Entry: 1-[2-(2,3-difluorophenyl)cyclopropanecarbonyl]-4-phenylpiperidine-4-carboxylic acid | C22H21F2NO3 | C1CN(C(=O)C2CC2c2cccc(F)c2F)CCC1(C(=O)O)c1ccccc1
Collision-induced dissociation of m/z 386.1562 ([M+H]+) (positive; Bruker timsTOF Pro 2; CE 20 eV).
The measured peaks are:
160.113 8
181.047 18
206.118 35
232.098 3
340.152 71
386.157 100
CCS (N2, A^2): 190.0
